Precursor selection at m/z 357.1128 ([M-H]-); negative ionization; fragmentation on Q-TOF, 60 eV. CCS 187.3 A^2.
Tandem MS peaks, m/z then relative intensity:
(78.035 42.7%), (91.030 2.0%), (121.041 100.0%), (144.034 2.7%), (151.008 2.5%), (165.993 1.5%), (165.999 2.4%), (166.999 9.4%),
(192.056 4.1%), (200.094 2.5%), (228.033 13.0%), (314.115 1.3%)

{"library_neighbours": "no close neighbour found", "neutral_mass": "358.1197", "candidate_formulas": "C10H21Cl2FN8O (+0.4 ppm), C18H19ClN4O2 (+1.2 ppm), C17H24Cl2N2O2 (-3.9 ppm), C10H24Cl2N8S (-5.8 ppm); 94 CHNOPSFCl formulas within 10 ppm", "formula": "C18H19ClN4O2", "groups": "amide, aniline nitrogen, benzene ring, pyridine, piperidine, aryl chloride", "smiles": "NC(=O)c1ccc(C(=O)Nc2cc(Cl)ccc2N2CCCCC2)cn1", "name": "N5-[5-chloro-2-(piperidin-1-yl)phenyl]pyridine-2,5-dicarboxamide"}
